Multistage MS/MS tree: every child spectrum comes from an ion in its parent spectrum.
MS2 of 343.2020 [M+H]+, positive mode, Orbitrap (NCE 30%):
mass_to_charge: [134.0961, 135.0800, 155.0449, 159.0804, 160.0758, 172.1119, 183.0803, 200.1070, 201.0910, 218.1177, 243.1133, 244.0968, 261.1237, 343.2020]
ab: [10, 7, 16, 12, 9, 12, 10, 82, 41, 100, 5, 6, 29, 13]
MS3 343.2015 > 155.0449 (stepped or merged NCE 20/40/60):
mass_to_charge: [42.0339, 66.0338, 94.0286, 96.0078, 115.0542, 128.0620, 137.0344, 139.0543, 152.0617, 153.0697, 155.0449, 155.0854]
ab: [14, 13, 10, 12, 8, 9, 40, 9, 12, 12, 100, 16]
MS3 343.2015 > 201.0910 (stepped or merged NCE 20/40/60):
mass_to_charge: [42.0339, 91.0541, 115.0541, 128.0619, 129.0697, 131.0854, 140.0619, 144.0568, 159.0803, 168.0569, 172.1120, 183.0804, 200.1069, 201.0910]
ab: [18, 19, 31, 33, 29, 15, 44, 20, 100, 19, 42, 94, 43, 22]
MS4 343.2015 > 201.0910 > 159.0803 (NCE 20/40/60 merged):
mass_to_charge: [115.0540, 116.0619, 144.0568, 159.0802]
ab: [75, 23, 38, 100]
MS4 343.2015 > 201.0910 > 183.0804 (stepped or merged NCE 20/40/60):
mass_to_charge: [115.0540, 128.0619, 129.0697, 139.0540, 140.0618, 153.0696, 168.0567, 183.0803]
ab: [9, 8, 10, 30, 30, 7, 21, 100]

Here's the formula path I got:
C20H27N2O3+ -(C14H20)-> C6H7N2O3+
C20H27N2O3+ -(C7H14N2O)-> C13H13O2+ -(C2H2O)-> C11H11O+
C20H27N2O3+ -(C7H14N2O)-> C13H13O2+ -(H2O)-> C13H11O+
- Anyone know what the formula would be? C20H26N2O3
- What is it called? cyclohexyl 4-(4-ethylphenyl)-6-methyl-2-oxo-1,2,3,4-tetrahydropyrimidine-5-carboxylate
- Write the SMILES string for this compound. CCc1ccc(C2NC(=O)NC(C)=C2C(=O)OC2CCCCC2)cc1
